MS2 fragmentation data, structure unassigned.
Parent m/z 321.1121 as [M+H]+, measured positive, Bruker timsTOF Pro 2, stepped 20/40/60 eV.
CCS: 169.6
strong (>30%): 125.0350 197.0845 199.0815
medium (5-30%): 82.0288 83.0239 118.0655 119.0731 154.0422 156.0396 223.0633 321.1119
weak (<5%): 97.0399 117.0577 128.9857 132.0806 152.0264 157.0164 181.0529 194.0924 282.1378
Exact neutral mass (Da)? 320.1040. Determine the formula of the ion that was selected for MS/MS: C15H18ClN4O2+. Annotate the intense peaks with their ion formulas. 197.0845 C10H14ClN2+, 154.0422 C8H9ClN+, 125.0350 C5H5N2O2+. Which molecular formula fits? C15H17ClN4O2. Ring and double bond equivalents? 9. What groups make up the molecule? amide, aniline nitrogen, benzene ring, piperazine, aryl chloride. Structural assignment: Cc1nnc(CC(=O)N2CCN(c3cccc(Cl)c3)CC2)o1.
